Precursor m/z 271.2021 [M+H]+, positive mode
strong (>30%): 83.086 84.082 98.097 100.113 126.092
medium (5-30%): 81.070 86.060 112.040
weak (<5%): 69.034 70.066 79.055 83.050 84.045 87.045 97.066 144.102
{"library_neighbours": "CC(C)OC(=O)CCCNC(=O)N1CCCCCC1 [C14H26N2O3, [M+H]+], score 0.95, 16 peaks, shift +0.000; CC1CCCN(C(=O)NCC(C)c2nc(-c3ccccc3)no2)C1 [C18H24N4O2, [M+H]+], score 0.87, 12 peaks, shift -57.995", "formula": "C14H26N2O3", "diagnostic_ions": "84.082 = tetrahydropyridinium (piperidine type)", "smiles": "CC1CCCN(C(=O)NCCCC(=O)OC(C)C)C1", "name": "propan-2-yl 4-[(3-methylpiperidine-1-carbonyl)amino]butanoate", "instrument": "Bruker timsTOF Pro 2", "collision_energy": "40 eV", "ccs": "170.4"}
